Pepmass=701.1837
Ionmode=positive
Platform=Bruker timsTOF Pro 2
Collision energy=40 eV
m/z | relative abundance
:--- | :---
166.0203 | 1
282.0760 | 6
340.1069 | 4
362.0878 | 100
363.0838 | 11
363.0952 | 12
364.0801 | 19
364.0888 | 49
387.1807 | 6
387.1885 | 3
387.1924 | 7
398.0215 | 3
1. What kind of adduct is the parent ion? [2M+Na]+
2. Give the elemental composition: C15H18ClN3O4
